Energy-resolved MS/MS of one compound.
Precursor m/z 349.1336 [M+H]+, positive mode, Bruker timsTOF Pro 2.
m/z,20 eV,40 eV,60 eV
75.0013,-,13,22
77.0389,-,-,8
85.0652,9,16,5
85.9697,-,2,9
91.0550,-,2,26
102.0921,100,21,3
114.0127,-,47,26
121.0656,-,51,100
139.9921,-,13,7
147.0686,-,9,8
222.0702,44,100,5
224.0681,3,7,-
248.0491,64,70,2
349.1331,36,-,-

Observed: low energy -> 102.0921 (C5H12NO+) base peak; high energy -> 121.0656 (C8H9O+) base peak.
- Fragment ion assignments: 248.0491 C11H10N3O2S+; 222.0702 C10H12N3OS+; 139.9921 C4H2N3OS+; 121.0656 C8H9O+; 114.0127 C3H4N3S+; 102.0921 C5H12NO+; 91.0550 C7H7+; 85.0652 C5H9O+
- Based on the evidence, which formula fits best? C16H20N4O3S
- Please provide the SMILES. COc1cccc(Cc2nnc(NC(=O)NCC3CCCO3)s2)c1
